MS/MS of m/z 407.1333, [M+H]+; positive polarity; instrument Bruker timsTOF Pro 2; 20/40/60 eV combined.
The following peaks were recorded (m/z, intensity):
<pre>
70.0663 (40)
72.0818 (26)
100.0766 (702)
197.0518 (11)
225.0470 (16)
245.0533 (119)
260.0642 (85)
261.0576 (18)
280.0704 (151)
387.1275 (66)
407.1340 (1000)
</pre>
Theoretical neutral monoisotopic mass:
406.1253
Calculated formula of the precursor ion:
C19H18F3N4O3+
Peak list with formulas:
387.1275 C19H17F2N4O3+, 280.0704 C13H9F3N3O+, 100.0766 C5H10NO+, 70.0663 C4H8N+
What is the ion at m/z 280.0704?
C13H9F3N3O+
Losses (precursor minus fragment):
FH (hydrogen fluoride) to 387.1275
Marker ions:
100.0766 = methylene-morpholinium
Which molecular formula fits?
C19H17F3N4O3
Calc. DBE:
12
What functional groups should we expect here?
tertiary amine, benzene ring, pyridine, morpholine, trifluoromethyl
Structure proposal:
CN1CCOC(c2nc(-c3ccc(Oc4ccccc4C(F)(F)F)nc3)no2)C1
